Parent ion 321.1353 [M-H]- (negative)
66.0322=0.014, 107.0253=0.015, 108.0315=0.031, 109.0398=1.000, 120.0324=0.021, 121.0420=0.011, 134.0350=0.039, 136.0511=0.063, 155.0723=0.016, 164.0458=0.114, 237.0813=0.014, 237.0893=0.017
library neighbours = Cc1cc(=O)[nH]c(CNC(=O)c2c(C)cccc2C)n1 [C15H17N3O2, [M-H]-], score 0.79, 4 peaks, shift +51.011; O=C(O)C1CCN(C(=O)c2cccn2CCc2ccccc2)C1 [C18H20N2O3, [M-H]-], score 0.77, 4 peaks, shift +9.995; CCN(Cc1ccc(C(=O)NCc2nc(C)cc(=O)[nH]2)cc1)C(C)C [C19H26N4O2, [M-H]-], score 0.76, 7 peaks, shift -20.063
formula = C18H18N4O2
groups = amide; benzene ring; pyrimidine
smiles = Cc1cc(=O)[nH]c(CNC(=O)c2ccc(Cn3cccc3)cc2)n1
name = N-[(4-methyl-6-oxo-1,6-dihydropyrimidin-2-yl)methyl]-4-[(1H-pyrrol-1-yl)methyl]benzamide
instrument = Bruker timsTOF Pro 2
collision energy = 60 eV
ccs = 202.2
